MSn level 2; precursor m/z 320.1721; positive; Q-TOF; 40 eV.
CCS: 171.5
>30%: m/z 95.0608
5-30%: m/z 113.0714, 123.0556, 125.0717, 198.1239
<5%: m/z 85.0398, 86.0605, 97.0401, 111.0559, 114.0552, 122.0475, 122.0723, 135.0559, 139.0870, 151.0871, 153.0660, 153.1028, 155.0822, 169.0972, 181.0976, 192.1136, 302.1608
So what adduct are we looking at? [M+H]+. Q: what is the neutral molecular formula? C15H21N5O3. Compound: N-[(3S,4S)-4-[(1-ethyl-1H-pyrazol-4-yl)oxy]oxolan-3-yl]-2-(1-methyl-1H-pyrazol-3-yl)acetamide. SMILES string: CCn1cc(OC2COCC2NC(=O)Cc2ccn(C)n2)cn1.
